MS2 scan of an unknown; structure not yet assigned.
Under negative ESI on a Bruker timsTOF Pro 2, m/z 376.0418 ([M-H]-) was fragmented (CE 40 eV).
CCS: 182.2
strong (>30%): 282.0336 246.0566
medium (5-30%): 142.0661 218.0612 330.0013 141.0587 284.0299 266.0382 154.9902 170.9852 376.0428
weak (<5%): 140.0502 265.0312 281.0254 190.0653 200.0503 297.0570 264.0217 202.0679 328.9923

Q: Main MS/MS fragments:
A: 330.0013 C16H9ClNO3S-, 154.9902 C7H4ClO2-, 142.0661 C10H8N-, 140.0502 C10H6N-
Q: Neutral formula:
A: C18H16ClNO4S
Q: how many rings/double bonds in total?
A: 11
Q: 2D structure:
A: COc1cc(S(=O)(=O)Nc2cccc3ccccc23)c(OC)cc1Cl
Q: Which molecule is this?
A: 4-chloro-2,5-dimethoxy-N-(naphthalen-1-yl)benzene-1-sulfonamide
